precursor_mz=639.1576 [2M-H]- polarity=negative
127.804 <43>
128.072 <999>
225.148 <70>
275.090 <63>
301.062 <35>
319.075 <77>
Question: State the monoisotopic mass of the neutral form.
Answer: 320.0831
Question: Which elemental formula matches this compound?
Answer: C15H16N2O4S
Question: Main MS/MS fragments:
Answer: 128.072 C6H10NO2-
Question: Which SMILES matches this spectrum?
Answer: C1CCCC(C(=O)O)N1C(=O)Cc1coc(-c2cccs2)n1
Question: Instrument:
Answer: Bruker timsTOF Pro 2
Question: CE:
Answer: 60 eV
